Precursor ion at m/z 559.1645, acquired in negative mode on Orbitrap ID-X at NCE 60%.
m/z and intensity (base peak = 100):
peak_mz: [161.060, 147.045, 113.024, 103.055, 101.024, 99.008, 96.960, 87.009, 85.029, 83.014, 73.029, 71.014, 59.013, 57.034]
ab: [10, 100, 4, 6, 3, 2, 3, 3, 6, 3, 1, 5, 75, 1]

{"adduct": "[M+HCOO]-", "formula": "C23H30O13", "fragments": "161.060 C10H9O2-; 147.045 C9H7O2-; 103.055 C8H7-; 85.029 C4H5O2-; 59.013 C2H3O2-", "class": "Cinnamic acid esters", "smiles": "CC(=O)OC1C(CO)OC(CO)(OC2OC(COC(=O)C=Cc3ccccc3)C(O)C(O)C2O)C1O"}
